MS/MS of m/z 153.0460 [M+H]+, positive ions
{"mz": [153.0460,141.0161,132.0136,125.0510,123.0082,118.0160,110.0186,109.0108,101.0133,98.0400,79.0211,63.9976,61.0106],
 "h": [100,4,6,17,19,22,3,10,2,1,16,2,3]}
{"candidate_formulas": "C7H5FN2O (+0.9 ppm), C9H9Cl (-3.6 ppm)", "formula": "C7H5FN2O", "fragments": "125.0510 C6H6FN2+", "groups": "benzene ring; pyrazole; aryl fluoride", "smiles": "O=c1[nH][nH]c2cc(F)ccc12", "name": "6-Fluoro-1H-indazol-3(2H)-one", "instrument": "Orbitrap ID-X", "collision_energy": "NCE 20%"}
